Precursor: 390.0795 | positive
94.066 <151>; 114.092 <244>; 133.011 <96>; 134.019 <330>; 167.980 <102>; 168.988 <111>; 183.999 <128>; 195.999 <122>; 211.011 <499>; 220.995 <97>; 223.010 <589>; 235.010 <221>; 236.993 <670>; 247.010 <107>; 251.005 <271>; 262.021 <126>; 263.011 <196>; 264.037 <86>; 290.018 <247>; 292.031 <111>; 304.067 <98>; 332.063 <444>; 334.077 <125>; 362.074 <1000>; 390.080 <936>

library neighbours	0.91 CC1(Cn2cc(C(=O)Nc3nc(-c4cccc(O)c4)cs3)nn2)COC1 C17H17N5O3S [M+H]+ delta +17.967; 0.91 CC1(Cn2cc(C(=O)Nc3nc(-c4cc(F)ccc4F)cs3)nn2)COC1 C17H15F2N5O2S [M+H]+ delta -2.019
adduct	[M+H]+
formula	C17H16ClN5O2S
precursor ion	C17H17ClN5O2S+
fragments	220.995 C10H6ClN2S+, 211.011 C9H8ClN2S+, 195.999 C9H7ClNS+
smiles	CC1(Cn2cc(C(=O)Nc3nc(-c4ccccc4Cl)cs3)nn2)COC1
name	N-[4-(2-chlorophenyl)-1,3-thiazol-2-yl]-1-[(3-methyloxetan-3-yl)methyl]-1H-1,2,3-triazole-4-carboxamide
instrument	Bruker timsTOF Pro 2
collision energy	20/40/60 eV combined
ccs	196.5
